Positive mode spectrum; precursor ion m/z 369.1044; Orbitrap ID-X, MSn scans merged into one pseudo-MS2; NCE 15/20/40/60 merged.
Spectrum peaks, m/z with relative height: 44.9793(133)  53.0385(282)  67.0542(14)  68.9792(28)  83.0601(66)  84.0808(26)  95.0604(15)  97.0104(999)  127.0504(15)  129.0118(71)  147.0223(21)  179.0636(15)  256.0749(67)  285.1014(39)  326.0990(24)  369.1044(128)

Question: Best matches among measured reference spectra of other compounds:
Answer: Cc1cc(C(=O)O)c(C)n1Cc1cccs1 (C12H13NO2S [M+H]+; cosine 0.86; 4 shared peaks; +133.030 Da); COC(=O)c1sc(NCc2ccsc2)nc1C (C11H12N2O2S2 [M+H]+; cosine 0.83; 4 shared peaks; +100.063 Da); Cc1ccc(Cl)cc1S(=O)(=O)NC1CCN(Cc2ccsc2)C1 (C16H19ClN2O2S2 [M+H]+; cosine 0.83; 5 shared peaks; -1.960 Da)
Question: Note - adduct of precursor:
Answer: [M+H]+
Question: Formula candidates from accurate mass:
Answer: C15H20N4O3S2 (-1.5 ppm), C13H20ClF2N4O2P (-2.5 ppm), C11H20ClF3N2O6 (+2.5 ppm), C9H16F4N4O7 (+4.4 ppm), C15H17FN4O4S (+4.5 ppm); 71 CHNOPSFCl formulas within 5 ppm
Question: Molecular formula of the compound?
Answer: C15H20N4O3S2
Question: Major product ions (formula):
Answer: 97.0104 C5H5S+; 53.0385 C4H5+; 44.9793 CHS+
Question: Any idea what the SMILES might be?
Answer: Cn1ccnc1S(=O)(=O)C1CCN(C(=O)NCc2cccs2)CC1
